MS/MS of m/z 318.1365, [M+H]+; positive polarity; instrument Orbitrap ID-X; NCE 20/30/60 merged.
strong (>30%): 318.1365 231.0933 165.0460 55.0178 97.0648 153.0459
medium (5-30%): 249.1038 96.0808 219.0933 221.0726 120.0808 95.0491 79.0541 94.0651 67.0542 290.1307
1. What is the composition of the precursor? C15H17FN5O2+
2. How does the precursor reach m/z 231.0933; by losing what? C2H5N3O
3. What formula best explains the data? C15H16FN5O2
4. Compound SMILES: OC1(Cn2ccnn2)CCN(c2nc3c(F)cccc3o2)CC1
